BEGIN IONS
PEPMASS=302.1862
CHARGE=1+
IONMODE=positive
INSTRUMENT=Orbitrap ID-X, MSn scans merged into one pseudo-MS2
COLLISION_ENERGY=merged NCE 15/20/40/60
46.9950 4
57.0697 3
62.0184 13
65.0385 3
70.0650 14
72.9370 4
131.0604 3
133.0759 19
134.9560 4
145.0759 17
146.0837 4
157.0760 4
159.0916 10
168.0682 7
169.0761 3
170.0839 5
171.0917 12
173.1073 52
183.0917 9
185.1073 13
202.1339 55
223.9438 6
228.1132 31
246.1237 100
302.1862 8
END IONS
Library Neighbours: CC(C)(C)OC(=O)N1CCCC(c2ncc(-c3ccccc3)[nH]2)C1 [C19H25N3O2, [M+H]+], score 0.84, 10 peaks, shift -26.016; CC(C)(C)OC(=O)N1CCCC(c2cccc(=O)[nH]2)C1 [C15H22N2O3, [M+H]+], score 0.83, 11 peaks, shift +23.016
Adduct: [M+H]+
Candidate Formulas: C17H23N3O2 (-0.3 ppm), C8H25FN7O2P (-0.7 ppm), C9H25ClFN7O (-1.3 ppm); 10 CHNOPSFCl formulas within 5 ppm
Formula: C17H23N3O2
Rdbe: 8
Groups: carbamate; benzene ring; pyrrolidine; imidazole
Smiles: Cn1c(C2CCN(C(=O)OC(C)(C)C)C2)nc2ccccc21
